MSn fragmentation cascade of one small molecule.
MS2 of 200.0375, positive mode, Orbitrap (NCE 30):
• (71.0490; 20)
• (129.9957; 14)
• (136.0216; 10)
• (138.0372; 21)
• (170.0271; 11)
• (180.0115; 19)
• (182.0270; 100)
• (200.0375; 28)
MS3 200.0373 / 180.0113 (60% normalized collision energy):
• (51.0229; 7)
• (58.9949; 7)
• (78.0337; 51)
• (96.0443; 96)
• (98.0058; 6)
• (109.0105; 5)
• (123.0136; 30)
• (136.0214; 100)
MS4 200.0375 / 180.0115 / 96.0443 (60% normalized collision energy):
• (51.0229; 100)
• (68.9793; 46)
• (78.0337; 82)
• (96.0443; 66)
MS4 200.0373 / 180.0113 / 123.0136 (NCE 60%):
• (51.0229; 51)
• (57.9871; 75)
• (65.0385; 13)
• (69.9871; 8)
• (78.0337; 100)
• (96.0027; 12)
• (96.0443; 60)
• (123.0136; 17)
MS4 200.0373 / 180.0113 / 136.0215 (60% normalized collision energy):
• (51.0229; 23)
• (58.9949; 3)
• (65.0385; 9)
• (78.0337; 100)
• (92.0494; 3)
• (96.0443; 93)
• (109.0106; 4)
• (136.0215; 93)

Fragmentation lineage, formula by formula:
C8H10NO3S+, minus H4O gives C8H6NO2S+, minus C2HO2 gives C6H5NS+
C8H10NO3S+, minus H4O gives C8H6NO2S+, minus CO2 gives C7H6NS+
1. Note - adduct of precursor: [M+H]+
2. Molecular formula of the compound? C8H9NO3S
3. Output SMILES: O=C(O)c1cnc(C2CCCO2)s1
